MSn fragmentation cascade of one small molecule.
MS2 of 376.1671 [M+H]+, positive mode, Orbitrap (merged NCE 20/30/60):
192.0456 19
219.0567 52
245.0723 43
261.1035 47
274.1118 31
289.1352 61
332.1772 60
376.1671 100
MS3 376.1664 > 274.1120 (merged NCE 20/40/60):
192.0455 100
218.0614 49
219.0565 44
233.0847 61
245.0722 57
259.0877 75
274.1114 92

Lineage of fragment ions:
C19H23FN3O4+ -(C4H8NO2)-> C15H15FN2O2+
{"formula": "C19H22FN3O4", "smiles": "COc1c(N2CCNC(C)C2)c(F)cc2c(=O)c(C(=O)O)cn(C3CC3)c12", "name": "Gatifloxacin"}
